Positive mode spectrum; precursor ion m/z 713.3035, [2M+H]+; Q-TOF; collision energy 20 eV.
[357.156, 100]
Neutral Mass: 356.1485
Formula: C18H20N4O4
